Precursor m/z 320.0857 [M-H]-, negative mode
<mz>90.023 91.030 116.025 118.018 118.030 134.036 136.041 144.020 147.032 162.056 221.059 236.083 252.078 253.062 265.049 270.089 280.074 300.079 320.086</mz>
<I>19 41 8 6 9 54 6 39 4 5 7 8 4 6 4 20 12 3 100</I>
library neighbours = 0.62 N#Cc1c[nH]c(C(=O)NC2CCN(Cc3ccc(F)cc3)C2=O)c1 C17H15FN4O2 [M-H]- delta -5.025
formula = C15H13F2N3O3
fragments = 270.089 C14H12N3O3-, 134.036 C6H4N3O-, 91.030 C5H3N2-
smiles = COc1cccc(CNC(=O)c2cc(C#N)c[nH]2)c1OC(F)F
instrument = Bruker timsTOF Pro 2
collision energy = 20/40/60 eV combined
ccs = 174.5
